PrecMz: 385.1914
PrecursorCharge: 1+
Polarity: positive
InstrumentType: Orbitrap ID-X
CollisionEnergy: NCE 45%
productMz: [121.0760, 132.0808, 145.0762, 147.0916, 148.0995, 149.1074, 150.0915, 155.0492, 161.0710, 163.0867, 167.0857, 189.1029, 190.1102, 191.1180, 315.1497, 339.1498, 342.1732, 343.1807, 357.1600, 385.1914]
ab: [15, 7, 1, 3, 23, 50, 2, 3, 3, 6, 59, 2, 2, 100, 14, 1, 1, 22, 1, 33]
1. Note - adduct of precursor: [M+H]+
2. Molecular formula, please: C25H24N2O2
3. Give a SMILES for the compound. c1cc(-c2ccccc2)ccc1CC(=O)Nc1ccc2c(c1)CCCN2C(C)=O
